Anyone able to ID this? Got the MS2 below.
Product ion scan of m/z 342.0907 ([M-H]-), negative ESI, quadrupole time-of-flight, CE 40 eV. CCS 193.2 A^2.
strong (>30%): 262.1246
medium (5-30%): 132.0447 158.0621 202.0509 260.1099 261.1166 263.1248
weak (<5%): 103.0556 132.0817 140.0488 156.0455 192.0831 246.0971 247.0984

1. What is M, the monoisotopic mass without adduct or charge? 343.0975
2. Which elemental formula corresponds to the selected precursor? C19H17ClNO3-
3. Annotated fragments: 262.1246 C18H16NO-, 260.1099 C18H14NO-, 202.0509 C11H8NO3-
4. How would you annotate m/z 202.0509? C11H8NO3-
5. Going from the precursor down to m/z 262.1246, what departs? CHClO2
6. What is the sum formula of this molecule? C19H18ClNO3
7. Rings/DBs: 11
8. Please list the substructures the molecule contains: carboxylic acid, amide, benzene ring, aryl chloride
9. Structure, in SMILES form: Cc1cc(Cl)c(C(=O)Nc2ccc(C3CC3C(=O)O)cc2)cc1C
10. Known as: rac-(1R,2R)-2-[4-(2-chloro-4,5-dimethylbenzamido)phenyl]cyclopropane-1-carboxylic acid
